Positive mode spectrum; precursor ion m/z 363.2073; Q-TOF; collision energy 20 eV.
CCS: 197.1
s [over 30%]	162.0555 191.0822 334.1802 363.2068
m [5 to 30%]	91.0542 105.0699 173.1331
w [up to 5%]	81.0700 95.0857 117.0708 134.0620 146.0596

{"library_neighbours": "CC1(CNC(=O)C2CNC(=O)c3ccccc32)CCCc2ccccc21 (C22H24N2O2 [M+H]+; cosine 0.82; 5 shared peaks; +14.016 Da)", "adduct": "[M+H]+", "candidate_formulas": "C23H26N2O2 (+1.6 ppm), C12H29ClF2N6O2 (-2.3 ppm), C13H24F2N8O2 (+2.7 ppm), C15H30N4O4S (+3.4 ppm), C15H31ClN6S (-5.3 ppm); 43 CHNOPSFCl formulas within 10 ppm", "formula": "C23H26N2O2", "fragments": "334.1802 C22H24NO2+; 191.0822 C10H11N2O2+; 162.0555 C9H8NO2+", "rdbe": "12", "smiles": "CC1(c2ccccc2)CCC(NC(=O)C2CNC(=O)c3ccccc32)CC1"}
